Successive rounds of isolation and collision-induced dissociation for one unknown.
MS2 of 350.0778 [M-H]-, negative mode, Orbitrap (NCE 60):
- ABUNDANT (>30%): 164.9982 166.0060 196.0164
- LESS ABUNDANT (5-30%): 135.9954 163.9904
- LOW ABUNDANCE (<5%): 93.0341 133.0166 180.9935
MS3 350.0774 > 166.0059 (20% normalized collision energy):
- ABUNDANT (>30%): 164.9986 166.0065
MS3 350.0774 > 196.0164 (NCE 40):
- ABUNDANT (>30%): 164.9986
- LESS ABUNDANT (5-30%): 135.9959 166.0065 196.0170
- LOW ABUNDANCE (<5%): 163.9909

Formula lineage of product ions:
C15H16ClF3NO3- -(C7H11F3O2)-> C8H5ClNO-
C15H16ClF3NO3- -(C6H9F3O)-> C9H7ClNO2-
Formula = C15H17ClF3NO3
Smiles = COCc1cc(Cl)ccc1NC(=O)C1(C(F)(F)F)CCOCC1
